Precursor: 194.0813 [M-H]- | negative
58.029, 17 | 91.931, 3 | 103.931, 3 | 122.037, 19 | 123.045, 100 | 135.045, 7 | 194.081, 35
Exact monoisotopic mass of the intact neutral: 195.0895
What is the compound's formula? C10H13NO3
What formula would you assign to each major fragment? 135.045 C8H7O2-, 123.045 C7H7O2-, 122.037 C7H6O2-, 58.029 C2H4NO-
Assigned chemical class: Phenols / Benzenediols
Natural-product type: Alkaloids / Tyrosine alkaloids
Exam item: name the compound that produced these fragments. N-Acetyldopamine
Tentative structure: C(C)(=O)NCCc1ccc(O)c(O)c1
Reported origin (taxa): Apis mellifera
Which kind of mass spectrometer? Orbitrap ID-X
Which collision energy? NCE 30%
